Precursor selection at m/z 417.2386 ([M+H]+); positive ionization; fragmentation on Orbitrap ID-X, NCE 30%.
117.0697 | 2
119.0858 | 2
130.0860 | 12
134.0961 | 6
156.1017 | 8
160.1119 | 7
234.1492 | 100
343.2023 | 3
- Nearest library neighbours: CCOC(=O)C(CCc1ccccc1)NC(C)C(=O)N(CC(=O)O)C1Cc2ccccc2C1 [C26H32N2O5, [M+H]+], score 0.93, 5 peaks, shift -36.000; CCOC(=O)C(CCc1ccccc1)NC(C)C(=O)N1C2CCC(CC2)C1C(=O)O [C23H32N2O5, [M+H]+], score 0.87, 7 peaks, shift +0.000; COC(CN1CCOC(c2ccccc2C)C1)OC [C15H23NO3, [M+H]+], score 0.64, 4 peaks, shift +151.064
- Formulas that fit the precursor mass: C23H32N2O5 (+0.5 ppm), C18H33ClF4N4 (-4.0 ppm), C21H37FN2OS2 (-4.3 ppm); 40 CHNOPSFCl formulas within 5 ppm
- What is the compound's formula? C23H32N2O5
- Note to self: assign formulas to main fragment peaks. 343.2023 C20H27N2O3+; 234.1492 C14H20NO2+; 160.1119 C11H14N+; 156.1017 C8H14NO2+; 134.0961 C9H12N+; 130.0860 C6H12NO2+
- Molecule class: Organic acids and derivatives > Carboxylic acids and derivatives > Amino acids, peptides, and analogues
- Please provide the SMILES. CCOC(=O)C(CCc1ccccc1)NC(C)C(=O)N1C(C(=O)O)CC2CCCC21
- Exam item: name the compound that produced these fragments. Ramipril (Altace)
